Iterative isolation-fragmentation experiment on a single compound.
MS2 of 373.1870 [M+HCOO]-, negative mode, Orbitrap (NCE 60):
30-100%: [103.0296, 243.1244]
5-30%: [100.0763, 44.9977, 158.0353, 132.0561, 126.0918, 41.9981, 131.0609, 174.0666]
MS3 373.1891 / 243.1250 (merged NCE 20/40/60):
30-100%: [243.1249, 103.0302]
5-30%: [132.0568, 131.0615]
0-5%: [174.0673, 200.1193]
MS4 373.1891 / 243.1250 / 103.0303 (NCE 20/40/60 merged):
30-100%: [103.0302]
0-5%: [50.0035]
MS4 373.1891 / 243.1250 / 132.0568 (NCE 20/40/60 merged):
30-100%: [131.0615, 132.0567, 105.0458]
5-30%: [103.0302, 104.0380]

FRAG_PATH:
C19H25N4O4-, minus C6H10O3 gives C13H15N4O-, minus C7H12N2O gives C6H3N2-
C19H25N4O4-, minus C6H10O3 gives C13H15N4O-, minus C6H9NO gives C7H6N3-
What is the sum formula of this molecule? C18H24N4O2
Propose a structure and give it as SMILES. CCC(C)C(=O)N1CCCC(C(=O)NCc2ccnc(C#N)c2)C1
